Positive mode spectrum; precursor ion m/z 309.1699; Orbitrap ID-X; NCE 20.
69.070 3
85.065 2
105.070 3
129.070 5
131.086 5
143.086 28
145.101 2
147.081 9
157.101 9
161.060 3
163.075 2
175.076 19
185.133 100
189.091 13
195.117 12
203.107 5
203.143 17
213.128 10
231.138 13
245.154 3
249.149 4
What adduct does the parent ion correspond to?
[M+H]+
Candidate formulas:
C17H24O5 (+0.8 ppm), C18H28S2 (-2.0 ppm), C14H25FO6 (-2.9 ppm), C10H22ClFN8 (-4.5 ppm); 13 CHNOPSFCl formulas within 5 ppm
What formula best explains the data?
C17H24O5
Major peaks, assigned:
185.133 C14H17+; 175.076 C11H11O2+; 143.086 C11H11+
Superclass/class:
Terpene lactones
Proposed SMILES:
C=C1C(=O)OC2CC(C)=C(C(C)CCCOC(C)=O)C(O)C12
Proper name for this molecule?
Inulicin
Isolated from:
Pentanema britannicum, Inula japonica
